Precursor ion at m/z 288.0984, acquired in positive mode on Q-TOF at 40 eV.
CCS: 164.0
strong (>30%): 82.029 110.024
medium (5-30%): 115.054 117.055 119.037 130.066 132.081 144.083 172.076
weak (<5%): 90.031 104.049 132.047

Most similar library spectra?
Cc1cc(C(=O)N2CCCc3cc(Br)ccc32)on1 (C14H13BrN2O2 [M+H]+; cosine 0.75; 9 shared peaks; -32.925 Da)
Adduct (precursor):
[M+H]+
Deduce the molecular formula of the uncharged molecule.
C14H13N3O4
Can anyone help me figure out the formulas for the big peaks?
144.083 C10H10N+; 132.081 C9H10N+; 130.066 C9H8N+; 119.037 C7H5NO+; 115.054 C9H7+; 110.024 C5H4NO2+; 104.049 C7H6N+; 82.029 C4H4NO+
rdbe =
10
Canonical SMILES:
Cc1cc(C(=O)N2CCCc3c2cccc3[N+](=O)[O-])on1
What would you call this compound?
1-(3-methyl-1,2-oxazole-5-carbonyl)-5-nitro-1,2,3,4-tetrahydroquinoline
